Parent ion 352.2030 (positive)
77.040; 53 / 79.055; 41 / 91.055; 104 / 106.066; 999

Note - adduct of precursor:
[M+H]+
Give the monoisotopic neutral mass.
351.1947
Molecular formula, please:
C21H25N3O2
Interpreted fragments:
106.066 C7H8N+, 91.055 C7H7+, 77.040 C6H5+
List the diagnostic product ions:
91.055 = benzyl/tropylium; 77.040 = phenyl
What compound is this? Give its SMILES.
c1ccccc1CC(=O)NCC(=O)Nc1ccc(CN2CCCC2)cc1
Which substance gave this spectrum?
2-phenyl-N-[({4-[(pyrrolidin-1-yl)methyl]phenyl}carbamoyl)methyl]acetamide
Instrument:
Bruker timsTOF Pro 2
Collision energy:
60 eV
CCS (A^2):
193.2
